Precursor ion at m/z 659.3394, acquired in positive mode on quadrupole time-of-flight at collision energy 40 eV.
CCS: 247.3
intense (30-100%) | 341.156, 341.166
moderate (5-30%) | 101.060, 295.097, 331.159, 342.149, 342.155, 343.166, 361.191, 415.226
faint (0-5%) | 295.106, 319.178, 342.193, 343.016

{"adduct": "[2M+Na]+", "formula": "C18H23FN2O2", "fragments": "101.060 C5H9O2+", "groups": "aniline nitrogen, nitrile, benzene ring, piperidine, aryl fluoride", "smiles": "N#Cc1c(F)cccc1N1CCC(OCC2CCCCO2)CC1"}
